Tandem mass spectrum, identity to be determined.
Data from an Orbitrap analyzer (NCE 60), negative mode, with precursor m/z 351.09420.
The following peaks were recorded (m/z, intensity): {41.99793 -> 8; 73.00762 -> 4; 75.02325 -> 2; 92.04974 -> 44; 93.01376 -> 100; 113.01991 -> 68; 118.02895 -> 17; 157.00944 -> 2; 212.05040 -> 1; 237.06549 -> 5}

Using [M-H]-, the arithmetic 351.09420 + 1.0073 gives 352.1015 Da for M.
Of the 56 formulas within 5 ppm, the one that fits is C20H14F2N2O2 (-2.4 ppm, RDBE 14).
Which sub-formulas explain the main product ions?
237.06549 C14H9N2O2-, loss of C6H4F2
118.02895 C7H4NO-, loss of C13H9F2NO
113.01991 C6H3F2-, loss of C14H10N2O2
93.01376 C6H2F-, loss of C14H11FN2O2
92.04974 C6H6N-, loss of C14H7F2NO2
73.00762 C6H-, loss of C14H12F2N2O2
41.99793 CNO-, loss of C19H13F2NO; cyanate
The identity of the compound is O=C(Nc1ccccc1)c1ccc(NC(=O)c2cc(F)ccc2F)cc1, formula C20H14F2N2O2.
